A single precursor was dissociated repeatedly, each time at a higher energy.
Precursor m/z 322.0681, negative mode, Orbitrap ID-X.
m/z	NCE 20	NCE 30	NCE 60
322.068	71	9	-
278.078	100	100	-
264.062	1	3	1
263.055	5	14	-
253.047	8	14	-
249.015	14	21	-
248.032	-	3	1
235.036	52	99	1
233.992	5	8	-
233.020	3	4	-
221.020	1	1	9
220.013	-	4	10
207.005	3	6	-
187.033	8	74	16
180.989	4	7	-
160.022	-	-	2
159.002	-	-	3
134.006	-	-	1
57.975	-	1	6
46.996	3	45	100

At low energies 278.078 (C13H16N3S2-) dominates the spectrum; 46.996 (CH3S-) does so at high energies.
{"adduct": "[M-H]-", "formula": "C14H17N3O2S2", "smiles": "O=C(O)CN(C)c1nc(SC)nc2sc3c(c12)CCCC3"}
